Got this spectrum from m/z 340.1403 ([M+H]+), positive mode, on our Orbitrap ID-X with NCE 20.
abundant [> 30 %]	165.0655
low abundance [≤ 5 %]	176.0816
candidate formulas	C9H18F5N5O3 (+0.1 ppm), C17H17N5O3 (-0.3 ppm), C13H21F3N3O2P (+2.0 ppm), C12H26ClN5S2 (+3.6 ppm); 23 CHNOPSFCl formulas within 5 ppm
formula	C17H17N5O3
fragments	176.0816 C9H10N3O+, 165.0655 C8H9N2O2+
smiles	Cc1ncn(CC(=O)NCc2nccnc2-c2ccco2)c(=O)c1C
